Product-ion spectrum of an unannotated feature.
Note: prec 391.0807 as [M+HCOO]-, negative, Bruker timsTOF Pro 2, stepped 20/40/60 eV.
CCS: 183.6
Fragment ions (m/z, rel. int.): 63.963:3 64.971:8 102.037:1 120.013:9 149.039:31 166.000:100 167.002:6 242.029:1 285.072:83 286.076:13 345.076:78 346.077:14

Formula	C14H19FN2O3S2
Smiles	C(C(=O)NCCS(=O)(=O)N1CCSCC1)c1ccc(F)cc1
